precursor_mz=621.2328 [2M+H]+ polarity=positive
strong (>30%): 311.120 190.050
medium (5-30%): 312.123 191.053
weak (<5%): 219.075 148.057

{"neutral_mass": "310.1129", "formula": "C15H16F2N2O3", "fragments": "311.120 C15H17F2N2O3+; 190.050 C10H8NO3+", "name": "7-[3-(2,2-difluoroethyl)azetidine-1-carbonyl]-2,3,4,5-tetrahydro-1,4-benzoxazepin-5-one", "smiles": "O=C1NCCOc2ccc(C(=O)N3CC(CC(F)F)C3)cc21", "instrument": "Bruker timsTOF Pro 2", "collision_energy": "60 eV", "ccs": "238.4"}
